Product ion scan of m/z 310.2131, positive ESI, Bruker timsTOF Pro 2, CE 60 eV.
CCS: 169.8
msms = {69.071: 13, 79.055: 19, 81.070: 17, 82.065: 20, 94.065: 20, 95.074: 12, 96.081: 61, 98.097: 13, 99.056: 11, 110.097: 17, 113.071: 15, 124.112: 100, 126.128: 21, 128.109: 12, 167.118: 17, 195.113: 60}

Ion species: [M+H-NH3]+. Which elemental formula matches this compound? C16H30N4O3. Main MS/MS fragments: 195.113 C10H15N2O2+, 126.128 C8H16N+, 124.112 C8H14N+, 96.081 C6H10N+, 94.065 C6H8N+, 82.065 C5H8N+, 81.070 C6H9+, 79.055 C6H7+. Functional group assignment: amide, imide, tertiary amine, urea, piperidine, morpholine. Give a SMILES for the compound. CC1CN(CC2CCN(C(C)C(=O)NC(N)=O)CC2)CC(C)O1. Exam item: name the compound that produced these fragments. (2-{4-[(2,6-dimethylmorpholin-4-yl)methyl]piperidin-1-yl}propanoyl)urea.
